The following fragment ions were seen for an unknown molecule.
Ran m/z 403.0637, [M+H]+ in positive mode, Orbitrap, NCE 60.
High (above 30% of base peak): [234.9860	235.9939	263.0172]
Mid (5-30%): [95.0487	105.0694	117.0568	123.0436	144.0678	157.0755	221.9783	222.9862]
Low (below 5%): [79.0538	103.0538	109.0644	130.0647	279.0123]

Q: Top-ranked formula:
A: C19H19BrN2O3
Q: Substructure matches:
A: alcohol; methoxy; benzene ring; imidazole; aryl bromide
Q: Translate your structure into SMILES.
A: COc1ccc(OCC(O)Cn2cnc(-c3ccc(Br)cc3)c2)cc1
Q: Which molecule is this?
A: 1-[4-(4-Bromo-phenyl)-imidazol-1-yl]-3-(4-methoxy-phenoxy)-propan-2-ol
